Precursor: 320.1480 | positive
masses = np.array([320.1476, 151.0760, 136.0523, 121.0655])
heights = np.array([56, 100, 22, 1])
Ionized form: [M+H]+. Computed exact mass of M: 319.1395. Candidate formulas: C11H22N5O4P (-0.7 ppm), C15H20F3NO3 (+3.7 ppm), C13H25N3O2S2 (+6.0 ppm), C12H21N3O7 (+8.7 ppm), C12H22ClF4N3 (-9.8 ppm); 36 CHNOPSFCl formulas within 10 ppm. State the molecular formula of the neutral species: C15H20F3NO3. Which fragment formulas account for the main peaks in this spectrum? 136.0523 C8H8O2+. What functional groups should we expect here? alcohol, methoxy, tertiary amine, benzene ring, piperidine, trifluoromethyl. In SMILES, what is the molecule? COc1cccc(CN2CCC(O)(C(F)(F)F)CC2)c1OC. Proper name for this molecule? 1-[(2,3-dimethoxyphenyl)methyl]-4-(trifluoromethyl)piperidin-4-ol. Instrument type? Bruker timsTOF Pro 2. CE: 20 eV.
